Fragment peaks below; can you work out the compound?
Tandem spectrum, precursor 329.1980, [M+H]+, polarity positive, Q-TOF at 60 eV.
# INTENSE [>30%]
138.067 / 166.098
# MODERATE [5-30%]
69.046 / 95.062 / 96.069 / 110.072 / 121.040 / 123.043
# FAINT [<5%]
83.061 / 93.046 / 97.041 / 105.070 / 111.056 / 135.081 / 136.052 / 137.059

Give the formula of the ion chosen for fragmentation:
C18H25N4O2+
Note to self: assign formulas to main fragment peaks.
166.098 C8H12N3O+, 138.067 C6H8N3O+, 95.062 C5H7N2+
m/z 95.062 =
C5H7N2+
What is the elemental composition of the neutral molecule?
C18H24N4O2
RDBE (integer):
9
Structure, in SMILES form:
CCn1nc(C)c(NC(=O)N2CCc3c(cccc3OC)C2)c1C
